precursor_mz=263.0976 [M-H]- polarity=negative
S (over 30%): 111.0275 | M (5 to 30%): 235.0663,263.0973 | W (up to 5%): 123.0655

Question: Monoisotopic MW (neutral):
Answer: 264.1045
Question: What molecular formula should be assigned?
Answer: C12H16N4OS
Question: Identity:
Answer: 5-ethyl-N-[(4-ethyl-4H-1,2,4-triazol-3-yl)methyl]thiophene-2-carboxamide
Question: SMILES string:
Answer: CCc1ccc(C(=O)NCc2nncn2CC)s1
Question: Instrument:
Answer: Bruker timsTOF Pro 2
Question: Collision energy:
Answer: stepped 20/40/60 eV
Question: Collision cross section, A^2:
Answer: 164.2
